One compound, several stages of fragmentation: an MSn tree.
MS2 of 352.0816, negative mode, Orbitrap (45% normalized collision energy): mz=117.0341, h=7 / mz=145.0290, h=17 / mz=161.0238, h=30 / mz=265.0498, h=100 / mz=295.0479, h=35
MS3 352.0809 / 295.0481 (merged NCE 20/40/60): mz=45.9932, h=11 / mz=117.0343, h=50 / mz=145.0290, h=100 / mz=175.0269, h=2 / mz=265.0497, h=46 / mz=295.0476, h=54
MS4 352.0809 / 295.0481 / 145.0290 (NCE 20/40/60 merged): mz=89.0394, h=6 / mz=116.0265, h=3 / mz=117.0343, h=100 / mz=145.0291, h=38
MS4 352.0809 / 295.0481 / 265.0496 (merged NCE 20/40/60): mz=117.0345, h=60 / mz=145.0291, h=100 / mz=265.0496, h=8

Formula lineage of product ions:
C19H14NO6-, minus C3H5O gives C16H9NO5-, minus C7H4NO3 gives C9H5O2-
C19H14NO6-, minus C3H5O gives C16H9NO5-, minus NO gives C16H9O4-
Q: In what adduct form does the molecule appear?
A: [M-H]-
Q: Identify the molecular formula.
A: C19H15NO6
Q: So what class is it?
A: Hydroxycoumarins
Q: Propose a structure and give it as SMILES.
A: CC(=O)CC(c1ccc([N+](=O)[O-])cc1)c1c(O)c2ccccc2oc1=O
Q: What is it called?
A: Acenocoumarol
